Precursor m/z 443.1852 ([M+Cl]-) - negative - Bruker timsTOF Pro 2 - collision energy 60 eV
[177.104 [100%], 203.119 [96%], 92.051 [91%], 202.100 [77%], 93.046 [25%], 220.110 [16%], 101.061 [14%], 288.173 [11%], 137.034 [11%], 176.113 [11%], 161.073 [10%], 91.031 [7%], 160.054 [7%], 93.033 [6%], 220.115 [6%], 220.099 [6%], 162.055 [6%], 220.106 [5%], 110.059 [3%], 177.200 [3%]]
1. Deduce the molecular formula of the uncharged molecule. C23H28N4O3
2. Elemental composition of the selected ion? C23H28ClN4O3-
3. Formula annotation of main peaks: 203.119 C12H15N2O-, 177.104 C10H13N2O-, 161.073 C9H9N2O-, 93.046 C5H5N2-, 93.033 C6H5O-, 92.051 C6H6N-, 91.031 C5H3N2-
4. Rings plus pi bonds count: 12
5. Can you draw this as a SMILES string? CC(C)(C)C(=O)Nc1ccncc1C(=O)N1CCC(C(=O)Nc2ccccc2)CC1
